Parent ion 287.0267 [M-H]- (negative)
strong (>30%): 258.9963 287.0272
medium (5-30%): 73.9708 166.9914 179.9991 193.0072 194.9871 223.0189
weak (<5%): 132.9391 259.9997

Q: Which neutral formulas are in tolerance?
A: C18H9O2P (-0.1 ppm), C11H13ClN2O3S (+1.5 ppm), C15H10FO3P (-4.1 ppm), C9H12ClF3N2OS (+10.0 ppm); 58 CHNOPSFCl formulas within 10 ppm
Q: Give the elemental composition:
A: C11H13ClN2O3S
Q: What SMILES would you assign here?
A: O=C(c1snc(O)c1Cl)N1CCOCC12CCC2
Q: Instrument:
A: Bruker timsTOF Pro 2
Q: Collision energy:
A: 40 eV
Q: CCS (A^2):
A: 163.6
